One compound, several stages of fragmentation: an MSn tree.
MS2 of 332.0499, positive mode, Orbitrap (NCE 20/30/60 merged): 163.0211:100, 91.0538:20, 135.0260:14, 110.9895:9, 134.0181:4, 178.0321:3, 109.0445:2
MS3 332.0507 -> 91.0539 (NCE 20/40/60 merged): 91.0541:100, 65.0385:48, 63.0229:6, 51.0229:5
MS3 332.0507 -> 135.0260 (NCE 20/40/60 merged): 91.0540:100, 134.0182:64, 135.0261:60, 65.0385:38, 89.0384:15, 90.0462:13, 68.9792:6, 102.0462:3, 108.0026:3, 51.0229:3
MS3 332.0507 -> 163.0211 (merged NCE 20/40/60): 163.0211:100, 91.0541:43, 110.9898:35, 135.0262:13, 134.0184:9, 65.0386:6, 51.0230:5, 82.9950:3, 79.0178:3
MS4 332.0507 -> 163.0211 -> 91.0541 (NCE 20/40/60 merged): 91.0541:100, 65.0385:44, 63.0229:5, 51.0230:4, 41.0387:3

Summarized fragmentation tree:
C17H15ClNO2S+ -(C10H8ClNO2S)-> C7H7+
C17H15ClNO2S+ -(C9H8ClNO2)-> C8H7S+
C17H15ClNO2S+ -(C8H8ClNO)-> C9H7OS+ -(C2OS)-> C7H7+
Question: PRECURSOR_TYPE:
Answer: [M+H]+
Question: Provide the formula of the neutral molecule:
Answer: C17H14ClNO2S
Question: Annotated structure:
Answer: c1(Cl)ccccc1CC(=O)NCc1ccc(-c2cccs2)o1
